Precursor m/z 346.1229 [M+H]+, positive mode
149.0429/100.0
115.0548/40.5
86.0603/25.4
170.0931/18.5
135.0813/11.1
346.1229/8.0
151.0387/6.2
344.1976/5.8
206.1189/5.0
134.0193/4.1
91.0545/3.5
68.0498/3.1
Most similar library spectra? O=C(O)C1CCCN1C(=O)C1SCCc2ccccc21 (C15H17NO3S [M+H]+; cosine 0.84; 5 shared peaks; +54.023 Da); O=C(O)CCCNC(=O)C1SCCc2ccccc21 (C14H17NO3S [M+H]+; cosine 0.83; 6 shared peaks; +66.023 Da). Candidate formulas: C17H19N3O3S (+2.6 ppm), C9H24ClN7OS2 (-4.6 ppm), C10H22ClFN5O3P (+6.8 ppm); 73 CHNOPSFCl formulas within 10 ppm. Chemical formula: C17H19N3O3S. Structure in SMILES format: Cc1noc(C2CC(O)CN2C(=O)C2SCCc3ccccc32)n1. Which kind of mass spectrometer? Bruker timsTOF Pro 2. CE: 20/40/60 eV combined. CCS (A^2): 174.5.
